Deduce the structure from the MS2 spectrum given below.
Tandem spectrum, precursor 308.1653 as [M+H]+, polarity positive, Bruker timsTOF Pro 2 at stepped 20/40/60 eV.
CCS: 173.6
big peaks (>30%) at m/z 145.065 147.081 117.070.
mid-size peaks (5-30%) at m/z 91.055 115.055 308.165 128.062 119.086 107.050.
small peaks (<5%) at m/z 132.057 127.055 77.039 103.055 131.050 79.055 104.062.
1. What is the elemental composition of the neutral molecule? C20H21NO2
2. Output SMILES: O=C(NCCc1ccc2c(c1)CCO2)c1cccc2c1CCC2
